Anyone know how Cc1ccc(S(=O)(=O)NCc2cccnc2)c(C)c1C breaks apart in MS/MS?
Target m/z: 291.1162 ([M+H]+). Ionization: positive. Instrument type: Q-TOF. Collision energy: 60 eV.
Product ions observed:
+++ (30-100%)	79.042	80.050	107.061
++ (5-30%)	93.058
+ (0-5%)	78.034	91.055	92.049	105.044	105.070
Ion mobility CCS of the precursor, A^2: 172.0
